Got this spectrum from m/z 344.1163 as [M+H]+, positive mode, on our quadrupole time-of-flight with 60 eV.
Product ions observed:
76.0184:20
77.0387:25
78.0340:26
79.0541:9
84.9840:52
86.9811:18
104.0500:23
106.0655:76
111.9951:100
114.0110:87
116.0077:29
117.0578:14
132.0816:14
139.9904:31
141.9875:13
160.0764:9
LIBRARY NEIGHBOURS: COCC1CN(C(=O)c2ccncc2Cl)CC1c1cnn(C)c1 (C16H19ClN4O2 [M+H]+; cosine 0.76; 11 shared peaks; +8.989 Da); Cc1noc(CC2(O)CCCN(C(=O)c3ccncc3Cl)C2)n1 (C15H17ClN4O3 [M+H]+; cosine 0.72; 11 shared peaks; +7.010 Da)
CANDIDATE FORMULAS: C18H18ClN3O2 (+0.8 ppm), C12H19F2NO8 (+3.4 ppm), C11H23ClN3O5P (+7.7 ppm), C11H12F3N9O (-7.8 ppm), C13H15F6N3O (-8.5 ppm); 67 CHNOPSFCl formulas within 10 ppm
FORMULA: C18H18ClN3O2
PRECURSOR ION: C18H19ClN3O2+
SMILES: C(C)N(C(=O)c1ccncc1Cl)C1CCN(c2ccccc2)C1=O
